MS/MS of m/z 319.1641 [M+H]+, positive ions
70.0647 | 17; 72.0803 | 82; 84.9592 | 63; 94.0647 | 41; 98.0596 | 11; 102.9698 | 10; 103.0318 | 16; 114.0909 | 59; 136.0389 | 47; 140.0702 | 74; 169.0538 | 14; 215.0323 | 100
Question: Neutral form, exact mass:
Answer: 318.1580
Question: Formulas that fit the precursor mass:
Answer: C13H26F3O3P (-1.1 ppm), C15H24F2N2OS (-2.9 ppm), C17H22N2O4 (-3.6 ppm), C13H18N8O2 (+4.9 ppm); 17 CHNOPSFCl formulas within 5 ppm
Question: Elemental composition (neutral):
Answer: C17H22N2O4
Question: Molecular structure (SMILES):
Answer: CCCOc1ccccc1N1C(=O)CC(N2CCOCC2)C1=O
Question: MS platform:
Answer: Orbitrap ID-X
Question: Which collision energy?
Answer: NCE 60%
